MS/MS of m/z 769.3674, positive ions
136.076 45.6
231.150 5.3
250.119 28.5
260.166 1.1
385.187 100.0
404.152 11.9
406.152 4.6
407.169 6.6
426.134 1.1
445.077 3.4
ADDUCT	[2M+H]+
FORMULA	C20H24N4O4
FRAGMENTS	385.187 C20H25N4O4+; 250.119 C12H16N3O3+; 136.076 C8H10NO+
RDBE	11
SMILES	COc1cccc(N2CC(C(=O)N3CCC(c4nc(C)no4)CC3)CC2=O)c1
NAME	1-(3-methoxyphenyl)-4-[4-(3-methyl-1,2,4-oxadiazol-5-yl)piperidine-1-carbonyl]pyrrolidin-2-one
INSTRUMENT	Bruker timsTOF Pro 2
COLLISION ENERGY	20/40/60 eV combined
CCS	277.4
